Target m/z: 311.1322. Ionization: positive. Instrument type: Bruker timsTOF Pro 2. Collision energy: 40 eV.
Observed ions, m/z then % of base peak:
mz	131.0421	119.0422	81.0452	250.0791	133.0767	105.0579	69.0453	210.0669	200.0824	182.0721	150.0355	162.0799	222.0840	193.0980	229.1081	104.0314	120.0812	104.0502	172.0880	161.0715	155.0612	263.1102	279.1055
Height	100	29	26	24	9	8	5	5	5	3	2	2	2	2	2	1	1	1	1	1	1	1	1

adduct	[M+H]+
formula	C14H16F2N4O2
smiles	CON(C)C(=O)c1ccc(NCc2nccn2C(F)F)cc1
name	4-({[1-(difluoromethyl)-1H-imidazol-2-yl]methyl}amino)-N-methoxy-N-methylbenzamide
